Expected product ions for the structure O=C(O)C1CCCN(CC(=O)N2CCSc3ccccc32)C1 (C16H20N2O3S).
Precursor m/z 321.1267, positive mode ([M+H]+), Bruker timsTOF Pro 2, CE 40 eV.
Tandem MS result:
m/z 99.0446[13] / 124.0763[7] / 142.0869[100].
